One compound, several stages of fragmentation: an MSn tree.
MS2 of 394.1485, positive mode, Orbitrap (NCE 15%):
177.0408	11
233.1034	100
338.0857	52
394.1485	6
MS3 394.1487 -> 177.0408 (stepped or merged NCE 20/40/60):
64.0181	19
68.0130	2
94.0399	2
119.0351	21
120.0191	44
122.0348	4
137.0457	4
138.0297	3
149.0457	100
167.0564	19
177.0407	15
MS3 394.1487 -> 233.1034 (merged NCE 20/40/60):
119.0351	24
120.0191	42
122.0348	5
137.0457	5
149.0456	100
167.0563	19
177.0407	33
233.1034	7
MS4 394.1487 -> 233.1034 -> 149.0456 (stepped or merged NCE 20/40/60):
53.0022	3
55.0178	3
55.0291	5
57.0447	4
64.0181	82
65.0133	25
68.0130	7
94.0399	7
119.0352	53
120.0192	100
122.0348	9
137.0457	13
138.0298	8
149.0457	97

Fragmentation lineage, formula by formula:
C18H19F3N5O2+ -(C11H14F3N)-> C7H5N4O2+
C18H19F3N5O2+ -(C7H6F3N)-> C11H13N4O2+ -(C5H8O)-> C6H5N4O+
{"adduct": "[M+H]+", "formula": "C18H18F3N5O2", "smiles": "CC(C)(C)n1ncc2c(=O)n(CC(=O)Nc3ccccc3C(F)(F)F)cnc21"}
